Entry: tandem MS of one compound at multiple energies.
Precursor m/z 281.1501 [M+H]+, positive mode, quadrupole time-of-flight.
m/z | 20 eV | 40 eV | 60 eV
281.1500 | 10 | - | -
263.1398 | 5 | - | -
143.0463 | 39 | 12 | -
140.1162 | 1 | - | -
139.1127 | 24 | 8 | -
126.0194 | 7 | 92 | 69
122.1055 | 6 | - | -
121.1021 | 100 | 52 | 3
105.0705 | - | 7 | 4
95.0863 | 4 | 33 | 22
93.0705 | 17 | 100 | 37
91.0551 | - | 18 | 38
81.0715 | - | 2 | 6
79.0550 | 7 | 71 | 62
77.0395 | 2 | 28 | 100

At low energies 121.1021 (C9H13+) dominates the spectrum; 77.0395 (C6H5+) does so at high energies.
Question: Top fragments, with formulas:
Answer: 143.0463 C5H7N2O3+, 139.1127 C9H15O+, 126.0194 C5H4NO3+, 121.1021 C9H13+, 95.0863 C7H11+, 93.0705 C7H9+, 91.0551 C7H7+, 79.0550 C6H7+
Question: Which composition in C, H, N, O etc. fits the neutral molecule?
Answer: C14H20N2O4
Question: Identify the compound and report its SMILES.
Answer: O=C(NC1CCOC12CCCCC2)c1cc(CO)on1
